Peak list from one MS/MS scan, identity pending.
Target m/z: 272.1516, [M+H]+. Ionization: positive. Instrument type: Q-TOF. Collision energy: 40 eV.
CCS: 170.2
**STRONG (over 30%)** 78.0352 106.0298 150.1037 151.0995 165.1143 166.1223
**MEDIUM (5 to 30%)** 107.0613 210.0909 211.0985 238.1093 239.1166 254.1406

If [M+H]+ is correct, the neutral compound is 272.1516 - 1.0073 = 271.1443 Da.
14 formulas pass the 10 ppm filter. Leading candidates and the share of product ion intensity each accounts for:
C11H18FN5O2 -0.5 ppm, 97%
C12H22N3O2P -2.4 ppm, 97%
C14H17N5O +3.7 ppm, 97%
C11H21N5OS -8.7 ppm, 85%
Tie-break: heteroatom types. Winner C14H17N5O (+3.7 ppm, RDBE 9); runner-up C11H18FN5O2 needs more element kinds.
What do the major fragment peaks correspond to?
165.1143 C8H13N4+, loss of C6H5NO
151.0995 C7H11N4+, loss of C7H7NO
150.1037 C8H12N3+, loss of C6H6N2O
106.0298 C6H4NO+, loss of C8H14N4
78.0352 C5H4N+, loss of C9H14N4O
Final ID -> Cc1cc(CNC(=O)c2ccncc2)nc(N(C)C)n1 | C14H17N5O
